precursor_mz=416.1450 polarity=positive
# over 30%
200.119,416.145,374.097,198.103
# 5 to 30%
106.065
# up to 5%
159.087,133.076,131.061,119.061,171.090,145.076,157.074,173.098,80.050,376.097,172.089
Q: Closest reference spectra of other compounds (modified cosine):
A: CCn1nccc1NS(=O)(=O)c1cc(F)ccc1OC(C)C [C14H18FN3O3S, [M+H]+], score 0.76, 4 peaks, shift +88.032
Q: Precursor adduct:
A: [M+H]+
Q: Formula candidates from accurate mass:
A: C21H22FN3O3S (+2.7 ppm), C26H22FNOS (-7.0 ppm), C19H22N5O4P (-7.7 ppm), C18H32Cl2FNS2 (+9.6 ppm); 162 CHNOPSFCl formulas within 10 ppm
Q: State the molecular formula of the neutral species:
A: C21H22FN3O3S
Q: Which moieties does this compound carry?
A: sulfonamide, benzene ring, pyrazole, aryl fluoride
Q: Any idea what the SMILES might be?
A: CC(C)Oc1ccc(F)cc1S(=O)(=O)Nc1cc(C2CC2)nn1-c1ccccc1
Q: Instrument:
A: Bruker timsTOF Pro 2
Q: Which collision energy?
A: 20/40/60 eV combined
Q: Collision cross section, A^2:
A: 194.7
